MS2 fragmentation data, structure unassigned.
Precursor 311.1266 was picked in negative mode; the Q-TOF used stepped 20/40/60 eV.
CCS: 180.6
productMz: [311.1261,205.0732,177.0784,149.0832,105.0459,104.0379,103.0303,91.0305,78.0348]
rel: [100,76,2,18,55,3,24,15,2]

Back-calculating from [M-H]-, 311.1266 + 1.0073 yields a neutral mass of 312.1339 Da.
Accurate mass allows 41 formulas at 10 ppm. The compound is C15H16N6O2 (+1.3 ppm, 11 rings plus double bonds).
Peak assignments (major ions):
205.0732 C9H9N4O2-, loss of C6H6N2
149.0832 C7H9N4-, loss of C8H6N2O2
105.0459 C6H5N2-, loss of C9H10N4O2
103.0303 C6H3N2-, loss of C9H12N4O2
91.0305 C5H3N2-, loss of C10H12N4O2
Rough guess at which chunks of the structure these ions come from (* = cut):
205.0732 *C(=O)NC1CCN(c2cnn(C)c2)C1=O
105.0459 *c1cc(C#N)cn1C
103.0303 *c1cc(C#N)cn1C
91.0305 *c1cc(C#N)cn1*
Structure: C1CC(NC(=O)c2cc(C#N)cn2C)C(=O)N1c1cnn(C)c1 (C15H16N6O2).
